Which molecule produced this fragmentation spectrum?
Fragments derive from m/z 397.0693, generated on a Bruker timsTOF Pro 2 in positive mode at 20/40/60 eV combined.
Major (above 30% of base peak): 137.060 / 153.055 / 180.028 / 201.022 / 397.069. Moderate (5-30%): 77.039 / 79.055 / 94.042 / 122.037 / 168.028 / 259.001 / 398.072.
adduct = [M+H]+
neutral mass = 396.0614
precursor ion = C17H18FN2O4S2+
fragments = 201.022 C8H9O4S+; 180.028 C9H7FNS+; 168.028 C8H7FNS+; 137.060 C8H9O2+; 122.037 C7H6O2+; 94.042 C6H6O+; 79.055 C6H7+; 77.039 C6H5+
diagnostic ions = 77.039 = phenyl
formula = C17H17FN2O4S2
rdbe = 10
groups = methoxy; sulfonamide; benzene ring; thiazole; aryl fluoride
smiles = COc1ccc(S(=O)(=O)NCCc2nc3cc(F)ccc3s2)cc1OC
